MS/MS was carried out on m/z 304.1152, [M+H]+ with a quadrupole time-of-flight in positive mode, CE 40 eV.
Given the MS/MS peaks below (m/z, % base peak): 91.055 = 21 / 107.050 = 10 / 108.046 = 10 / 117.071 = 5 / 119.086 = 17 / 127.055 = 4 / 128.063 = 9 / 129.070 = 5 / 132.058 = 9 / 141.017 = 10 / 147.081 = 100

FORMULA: C17H15F2NO2
GROUPS: amide, benzene ring, aryl fluoride
SMILES: O=C(NCCc1ccc2c(c1)CCO2)c1cccc(F)c1F
